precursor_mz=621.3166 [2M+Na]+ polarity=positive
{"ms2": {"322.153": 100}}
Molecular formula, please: C17H21N3O2. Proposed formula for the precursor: C34H42N6NaO4+. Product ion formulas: 322.153 C17H21N3NaO2+. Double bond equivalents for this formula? 9. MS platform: Bruker timsTOF Pro 2. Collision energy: 40 eV. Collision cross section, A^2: 248.8.
